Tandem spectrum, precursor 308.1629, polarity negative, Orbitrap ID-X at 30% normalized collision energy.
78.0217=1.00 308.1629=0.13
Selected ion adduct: [M-H]-
Formula: C16H19N7
Precursor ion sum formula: C16H18N7-
What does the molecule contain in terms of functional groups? tertiary amine; benzene ring; piperidine
Structure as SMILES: c1ccc(CN2CCC(Nc3ccc4nnnn4n3)CC2)cc1
